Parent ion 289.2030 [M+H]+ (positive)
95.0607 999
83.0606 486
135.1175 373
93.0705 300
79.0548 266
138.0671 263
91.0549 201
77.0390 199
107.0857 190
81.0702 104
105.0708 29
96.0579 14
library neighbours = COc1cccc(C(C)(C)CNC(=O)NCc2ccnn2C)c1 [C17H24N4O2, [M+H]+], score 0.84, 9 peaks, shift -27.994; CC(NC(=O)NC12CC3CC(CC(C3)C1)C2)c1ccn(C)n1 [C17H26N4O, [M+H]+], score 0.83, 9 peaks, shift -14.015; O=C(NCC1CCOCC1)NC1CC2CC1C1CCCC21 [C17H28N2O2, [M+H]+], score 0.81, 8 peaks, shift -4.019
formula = C16H24N4O
precursor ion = C16H25N4O+
groups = urea; pyrazole
name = 1-(adamantan-1-yl)-3-[(1-methyl-1H-pyrazol-4-yl)methyl]urea
smiles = Cn1cc(CNC(=O)NC23CC4CC(CC(C4)C2)C3)cn1
instrument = Bruker timsTOF Pro 2
collision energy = 60 eV
ccs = 171.6
